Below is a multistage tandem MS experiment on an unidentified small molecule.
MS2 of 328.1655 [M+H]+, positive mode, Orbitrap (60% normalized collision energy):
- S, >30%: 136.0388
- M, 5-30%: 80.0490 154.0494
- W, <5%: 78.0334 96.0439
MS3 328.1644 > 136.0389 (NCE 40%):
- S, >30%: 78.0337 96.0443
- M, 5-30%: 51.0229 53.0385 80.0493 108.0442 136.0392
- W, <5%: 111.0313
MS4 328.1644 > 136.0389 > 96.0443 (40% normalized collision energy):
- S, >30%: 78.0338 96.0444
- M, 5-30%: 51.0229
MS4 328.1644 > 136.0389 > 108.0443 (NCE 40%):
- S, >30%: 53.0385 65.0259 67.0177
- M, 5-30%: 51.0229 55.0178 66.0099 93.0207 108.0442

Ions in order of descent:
C18H22N3O3+ -(C11H16N2O)-> C7H6NO2+ -(C2O)-> C5H6NO+
C18H22N3O3+ -(C11H16N2O)-> C7H6NO2+ -(CO)-> C6H6NO+
Question: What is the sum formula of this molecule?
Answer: C18H21N3O3
Question: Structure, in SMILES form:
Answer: COc1ncccc1C(=O)N1CCCC(COc2ccncc2)C1
